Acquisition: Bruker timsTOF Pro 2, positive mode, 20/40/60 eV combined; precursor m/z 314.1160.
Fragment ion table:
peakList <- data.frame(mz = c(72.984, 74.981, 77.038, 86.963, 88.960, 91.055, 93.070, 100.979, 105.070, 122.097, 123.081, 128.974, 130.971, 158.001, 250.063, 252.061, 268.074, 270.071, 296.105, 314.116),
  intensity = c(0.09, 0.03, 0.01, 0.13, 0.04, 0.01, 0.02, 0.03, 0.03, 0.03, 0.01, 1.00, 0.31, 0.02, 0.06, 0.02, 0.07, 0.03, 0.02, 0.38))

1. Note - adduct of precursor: [M+H]+
2. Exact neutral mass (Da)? 313.1081
3. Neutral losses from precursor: C2H6O (ethanol) to 268.074
4. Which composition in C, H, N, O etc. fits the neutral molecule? C15H20ClNO4
5. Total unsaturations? 6
6. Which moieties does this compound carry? amide, alcohol, piperidine, furan, aryl chloride
7. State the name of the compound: 7-(2-chlorofuran-3-carbonyl)-3-ethoxy-7-azaspiro[3.5]nonan-1-ol
8. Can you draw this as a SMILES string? CCOC1CC(O)C12CCN(C(=O)c1ccoc1Cl)CC2
